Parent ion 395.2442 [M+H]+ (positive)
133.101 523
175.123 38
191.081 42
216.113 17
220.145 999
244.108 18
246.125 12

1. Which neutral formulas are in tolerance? C23H30N4O2 (+0.1 ppm), C20H39FO2S2 (-1.6 ppm), C16H30N10S (-1.6 ppm), C10H29F3N10O3 (-1.8 ppm), C18H31ClN8 (+2.3 ppm); 23 CHNOPSFCl formulas within 5 ppm
2. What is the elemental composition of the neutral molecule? C23H30N4O2
3. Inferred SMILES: c1c(C)cc(C)c(CNC(=O)N2CCN(C(C(N)=O)c3ccccc3)CC2)c1C
4. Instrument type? Orbitrap ID-X
5. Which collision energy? 20% (normalized)
